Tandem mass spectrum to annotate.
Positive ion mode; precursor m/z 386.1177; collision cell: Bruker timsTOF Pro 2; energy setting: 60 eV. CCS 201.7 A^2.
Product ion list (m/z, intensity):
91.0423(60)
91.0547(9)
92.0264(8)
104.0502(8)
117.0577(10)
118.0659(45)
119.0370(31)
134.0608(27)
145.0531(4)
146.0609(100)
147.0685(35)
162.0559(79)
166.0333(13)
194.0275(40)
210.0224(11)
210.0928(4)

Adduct [M+H]+ -> M = 386.1177 - 1.0073 = 385.1104 Da
Filtering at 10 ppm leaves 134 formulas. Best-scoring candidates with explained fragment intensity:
C12H19N9O2S2 +0.3 ppm, 100%
C17H13F2N7O2 +1.4 ppm, 100%
C14H14F3N7O3 -1.6 ppm, 100%
C13H18F3N3O7 +1.9 ppm, 100%
C19H19N3O4S +2.1 ppm, 100%
Fragment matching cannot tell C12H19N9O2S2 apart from C19H19N3O4S; the correct formula is C19H19N3O4S (+2.1 ppm, RDBE 12).
Fragment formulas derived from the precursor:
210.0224 C9H8NO3S+, loss of C10H12N2O
194.0275 C9H8NO2S+, loss of C10H12N2O2
166.0333 C8H8NOS+, loss of C11H12N2O3
147.0685 C9H9NO+, loss of C10H11N2O3S
146.0609 C9H8NO+, loss of C10H12N2O3S
134.0608 C8H8NO+, loss of C11H12N2O3S
119.0370 C7H5NO+, loss of C12H15N2O3S
118.0659 C8H8N+, loss of C11H12N2O4S
91.0423 C6H5N+, loss of C13H15N2O4S
Annotation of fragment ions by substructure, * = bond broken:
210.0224 *S(=O)(=O)c1ccc2c(c1)CCC(=O)N2
147.0685 *c1ccc2c(c1)CCC(=O)N2
146.0609 *c1ccc2c(c1)CCC(=O)N2
91.0423 *Nc1cccc(*)c1
What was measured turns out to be O=C1CCc2cc(S(=O)(=O)Nc3cccc(C(=O)NC4CC4)c3)ccc2N1, i.e. C19H19N3O4S.
